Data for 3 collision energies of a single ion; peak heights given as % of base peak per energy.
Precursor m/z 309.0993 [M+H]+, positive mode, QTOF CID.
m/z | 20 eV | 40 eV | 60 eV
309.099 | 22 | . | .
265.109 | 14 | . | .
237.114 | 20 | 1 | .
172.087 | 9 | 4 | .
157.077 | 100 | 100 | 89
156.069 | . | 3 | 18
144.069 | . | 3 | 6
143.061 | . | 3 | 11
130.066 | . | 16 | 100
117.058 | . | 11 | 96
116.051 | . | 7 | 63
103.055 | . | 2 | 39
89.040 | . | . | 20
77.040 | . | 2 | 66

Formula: C16H12N4O3
Smiles: c1ccccc1-n1ccc(Cn2nc(-c3ccco3)oc2=O)n1
